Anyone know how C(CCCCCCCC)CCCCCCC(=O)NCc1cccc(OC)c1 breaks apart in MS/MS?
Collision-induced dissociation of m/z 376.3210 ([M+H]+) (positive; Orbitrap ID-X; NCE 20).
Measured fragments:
• 121.0643 ... 409 (C8H9O+)
• 138.0908 ... 28 (C8H12NO+)
• 239.2364 ... 33 (C16H31O+)
• 376.3207 ... 999 (C24H42NO2+)
